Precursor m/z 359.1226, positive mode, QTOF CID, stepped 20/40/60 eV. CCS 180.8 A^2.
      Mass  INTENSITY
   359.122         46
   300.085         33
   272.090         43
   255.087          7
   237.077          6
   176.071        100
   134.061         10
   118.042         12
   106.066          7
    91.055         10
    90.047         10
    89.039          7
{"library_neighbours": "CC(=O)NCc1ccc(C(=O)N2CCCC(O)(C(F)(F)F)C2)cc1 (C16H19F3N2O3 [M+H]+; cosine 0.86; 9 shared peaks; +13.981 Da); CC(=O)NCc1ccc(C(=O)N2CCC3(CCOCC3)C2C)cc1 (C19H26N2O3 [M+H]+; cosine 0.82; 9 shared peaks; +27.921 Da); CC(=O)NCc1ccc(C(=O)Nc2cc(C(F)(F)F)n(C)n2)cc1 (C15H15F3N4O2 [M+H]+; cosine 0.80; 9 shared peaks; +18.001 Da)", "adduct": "[M+H]+", "candidate_formulas": "C9H17F3N8O2S (+1.7 ppm), C16H17F3N2O4 (+3.6 ppm), C19H14N6O2 (-7.0 ppm), C12H19F4N4O2P (-8.0 ppm), C13H18N4O8 (+8.0 ppm); 99 CHNOPSFCl formulas within 10 ppm", "formula": "C16H17F3N2O4", "precursor_ion": "C16H18F3N2O4+", "fragments": "300.085 C14H13F3NO3+; 272.090 C13H13F3NO2+; 118.042 C8H6O+", "rdbe": "8", "groups": "carboxylic acid, amide, benzene ring, pyrrolidine, trifluoromethyl", "smiles": "c1(CNC(C)=O)ccc(C(=O)N2CC(C(=O)O)C(C(F)(F)F)C2)cc1"}
